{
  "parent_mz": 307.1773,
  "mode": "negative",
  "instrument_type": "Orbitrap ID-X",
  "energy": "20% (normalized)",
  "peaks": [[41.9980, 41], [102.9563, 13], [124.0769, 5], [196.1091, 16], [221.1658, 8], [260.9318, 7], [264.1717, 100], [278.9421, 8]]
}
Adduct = [M-H]-
Fragments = 196.1091 C9H14N3O2-, 124.0769 C7H10NO-, 41.9980 CNO-
Diagnostic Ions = 41.9980 = cyanate
Formula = C15H24N4O3
Rdbe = 6
Smiles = CC(C)(C)n1cc(CNC(=O)NCC2CCC2)c(=O)[nH]c1=O
